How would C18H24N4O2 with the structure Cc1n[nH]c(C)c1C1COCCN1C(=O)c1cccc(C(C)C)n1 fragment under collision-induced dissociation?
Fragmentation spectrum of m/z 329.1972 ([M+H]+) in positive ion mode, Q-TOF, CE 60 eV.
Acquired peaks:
147.092, 49 C9H11N2+; 132.069, 18 C8H8N2+; 131.061, 15 C8H7N2+; 120.082, 100 C8H10N+; 103.055, 15 C8H7+; 93.071, 92; 91.055, 39 C7H7+; 77.040, 40
